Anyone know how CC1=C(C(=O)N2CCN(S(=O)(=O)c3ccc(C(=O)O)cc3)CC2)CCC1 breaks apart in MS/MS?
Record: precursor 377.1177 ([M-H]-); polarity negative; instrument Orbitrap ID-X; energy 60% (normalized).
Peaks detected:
Major [>30%]: [141.0010, 150.0917, 156.0119]
Moderate [5-30%]: [41.9980, 63.9620, 64.9697, 92.0500, 123.0811, 139.9933, 193.1338, 225.0697]
